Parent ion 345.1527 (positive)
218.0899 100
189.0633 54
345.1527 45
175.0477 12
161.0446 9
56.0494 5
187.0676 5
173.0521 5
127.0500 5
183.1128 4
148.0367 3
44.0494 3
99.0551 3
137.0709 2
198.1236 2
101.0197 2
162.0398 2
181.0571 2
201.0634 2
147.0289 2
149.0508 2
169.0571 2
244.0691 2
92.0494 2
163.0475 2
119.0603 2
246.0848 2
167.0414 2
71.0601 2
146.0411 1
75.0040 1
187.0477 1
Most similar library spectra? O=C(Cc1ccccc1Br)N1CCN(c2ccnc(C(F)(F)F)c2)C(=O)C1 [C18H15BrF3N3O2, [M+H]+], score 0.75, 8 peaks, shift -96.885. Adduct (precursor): [M+H]+. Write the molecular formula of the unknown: C15H19F3N4O2. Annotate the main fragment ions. 218.0899 C9H11F3N3+, 189.0633 C8H8F3N2+, 175.0477 C7H6F3N2+, 127.0500 C5H7N2O2+, 56.0494 C3H6N+. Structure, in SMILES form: C(=O)(NCC(C)C)N1CCN(c2ccnc(C(F)(F)F)c2)C(=O)C1. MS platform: Orbitrap ID-X, MSn scans merged into one pseudo-MS2. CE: stepped or merged NCE 20/30/40/60.
